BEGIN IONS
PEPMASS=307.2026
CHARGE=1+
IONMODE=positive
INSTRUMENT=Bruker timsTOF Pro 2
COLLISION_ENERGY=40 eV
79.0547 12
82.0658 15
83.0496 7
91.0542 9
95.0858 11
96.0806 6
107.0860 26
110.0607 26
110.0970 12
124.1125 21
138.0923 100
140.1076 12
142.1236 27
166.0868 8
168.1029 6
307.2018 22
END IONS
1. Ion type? [M+H]+
2. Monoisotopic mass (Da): 306.1943
3. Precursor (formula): C17H27N2O3+
4. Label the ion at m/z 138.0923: C8H12NO+
5. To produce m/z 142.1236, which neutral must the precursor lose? C9H11NO2
6. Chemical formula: C17H26N2O3
7. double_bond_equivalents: 6
8. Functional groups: amide, alcohol, piperidine
9. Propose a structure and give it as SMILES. CCc1noc(CC)c1CC(=O)N1CC2CCCC(C1)C2O
